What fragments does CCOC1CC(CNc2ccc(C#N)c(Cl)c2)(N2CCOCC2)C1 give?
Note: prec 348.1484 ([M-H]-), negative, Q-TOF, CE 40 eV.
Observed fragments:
115.0305:13 135.9961:11 141.0457:4 149.9993:7 150.0121:4 151.0072:100 177.0221:22 179.0605:6 191.0390:4 208.0868:4 214.0314:4 215.0266:6 215.0383:27 217.0538:7 231.0566:8 242.0496:4 244.0651:14 257.0732:10 272.0965:8 302.1064:31
CCS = 193.5
